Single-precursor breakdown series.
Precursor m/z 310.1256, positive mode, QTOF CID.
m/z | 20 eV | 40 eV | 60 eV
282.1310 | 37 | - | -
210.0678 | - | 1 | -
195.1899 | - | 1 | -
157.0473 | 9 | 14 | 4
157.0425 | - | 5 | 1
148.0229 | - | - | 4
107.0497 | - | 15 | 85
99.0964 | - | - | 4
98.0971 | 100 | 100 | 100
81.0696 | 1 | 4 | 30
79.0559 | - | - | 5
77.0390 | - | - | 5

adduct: [M+H-NH3]+
fragments: 282.1310 C15H18F2NO2+; 157.0473 C8H7F2O+; 107.0497 C7H7O+; 98.0971 C6H12N+; 81.0696 C6H9+
formula: C16H20F2N2O3
smiles: NC(=O)C1(NC(=O)Cc2ccc(OC(F)F)cc2)CCCCC1
